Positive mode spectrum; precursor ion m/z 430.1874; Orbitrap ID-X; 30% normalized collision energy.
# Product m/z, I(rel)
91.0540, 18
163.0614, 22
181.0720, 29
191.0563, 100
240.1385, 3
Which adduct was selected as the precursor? [M+H-H2O]+
Formula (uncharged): C24H25N5O4
Tentative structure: COc1cccc(C(O)CN(Cc2ccccc2)C(=O)Cn2cnc3c(cnn3C)c2=O)c1
